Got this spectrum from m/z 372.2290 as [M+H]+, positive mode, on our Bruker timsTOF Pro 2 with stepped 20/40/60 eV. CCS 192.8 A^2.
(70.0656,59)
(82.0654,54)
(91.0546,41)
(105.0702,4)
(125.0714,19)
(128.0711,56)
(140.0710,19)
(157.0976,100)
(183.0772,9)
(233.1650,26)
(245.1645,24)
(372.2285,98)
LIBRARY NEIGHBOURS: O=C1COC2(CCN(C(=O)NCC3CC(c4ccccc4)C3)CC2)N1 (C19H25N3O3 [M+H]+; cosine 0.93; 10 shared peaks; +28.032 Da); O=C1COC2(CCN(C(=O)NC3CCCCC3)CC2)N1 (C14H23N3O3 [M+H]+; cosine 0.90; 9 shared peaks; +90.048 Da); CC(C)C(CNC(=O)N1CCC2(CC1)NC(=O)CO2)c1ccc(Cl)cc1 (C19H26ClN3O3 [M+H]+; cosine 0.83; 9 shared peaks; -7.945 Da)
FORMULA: C21H29N3O3
DIAGNOSTIC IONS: 91.0546 = benzyl/tropylium
SMILES: O=C1COC2(CCN(C(=O)NCC3(Cc4ccccc4)CCCC3)CC2)N1
